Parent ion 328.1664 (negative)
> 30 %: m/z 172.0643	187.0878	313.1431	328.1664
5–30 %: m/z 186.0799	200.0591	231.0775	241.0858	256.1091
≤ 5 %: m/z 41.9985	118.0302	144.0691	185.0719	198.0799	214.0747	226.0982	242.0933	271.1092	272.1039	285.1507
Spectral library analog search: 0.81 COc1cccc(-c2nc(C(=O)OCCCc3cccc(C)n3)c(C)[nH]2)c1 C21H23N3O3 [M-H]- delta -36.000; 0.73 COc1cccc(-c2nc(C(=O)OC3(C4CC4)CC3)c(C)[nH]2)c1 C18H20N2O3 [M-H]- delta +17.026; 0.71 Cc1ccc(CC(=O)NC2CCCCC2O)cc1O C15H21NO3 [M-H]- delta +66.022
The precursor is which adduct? [M-H]-
What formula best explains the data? C18H23N3O3
Are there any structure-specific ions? 41.9985 = cyanate
Note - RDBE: 9
Structure, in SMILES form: n1c(-c2cccc(OC)c2)[nH]c(C)c1C(=O)N1CCOCC1(C)C
MS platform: Orbitrap ID-X
Collision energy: 45% (normalized)
